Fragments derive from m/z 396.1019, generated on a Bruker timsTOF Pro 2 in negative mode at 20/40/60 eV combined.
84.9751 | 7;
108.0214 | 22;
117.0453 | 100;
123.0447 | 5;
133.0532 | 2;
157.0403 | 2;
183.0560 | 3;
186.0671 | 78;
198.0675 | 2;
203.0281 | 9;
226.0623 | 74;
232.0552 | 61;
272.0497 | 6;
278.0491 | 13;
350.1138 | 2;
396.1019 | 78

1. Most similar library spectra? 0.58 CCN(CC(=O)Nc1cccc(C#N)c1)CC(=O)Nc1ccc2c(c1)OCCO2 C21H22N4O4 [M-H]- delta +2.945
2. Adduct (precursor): [M-H]-
3. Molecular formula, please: C20H19N3O4S
4. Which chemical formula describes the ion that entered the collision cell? C20H18N3O4S-
5. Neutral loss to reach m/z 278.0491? C7H6N2
6. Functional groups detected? amide, methoxy, nitrile, thioether, benzene ring
7. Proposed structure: C1SCN(C(=O)COc2ccc(OC)cc2)C1C(=O)Nc1ccc(C#N)cc1
